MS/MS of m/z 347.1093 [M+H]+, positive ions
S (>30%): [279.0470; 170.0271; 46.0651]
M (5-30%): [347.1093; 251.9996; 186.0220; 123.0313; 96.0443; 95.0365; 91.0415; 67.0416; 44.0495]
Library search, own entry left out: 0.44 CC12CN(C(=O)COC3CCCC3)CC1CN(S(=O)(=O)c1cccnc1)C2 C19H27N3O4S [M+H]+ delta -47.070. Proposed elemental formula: C14H22N2O4S2. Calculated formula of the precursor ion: C14H23N2O4S2+. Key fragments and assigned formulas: 279.0470 C9H15N2O4S2+, 170.0271 C7H8NO2S+, 46.0651 C2H8N+. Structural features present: sulfone, aniline nitrogen, sulfonamide, benzene ring. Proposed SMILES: CN(C)S(=O)(=O)c1cc(S(C)(=O)=O)ccc1NCC1CCC1. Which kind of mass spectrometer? Orbitrap ID-X, MSn scans merged into one pseudo-MS2. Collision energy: merged NCE 15/20/40/60.
